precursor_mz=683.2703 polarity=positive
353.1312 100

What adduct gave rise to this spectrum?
[2M+Na]+
Which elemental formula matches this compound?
C18H22N2O2S
MS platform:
Bruker timsTOF Pro 2
Collision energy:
60 eV
Collision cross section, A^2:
250.0
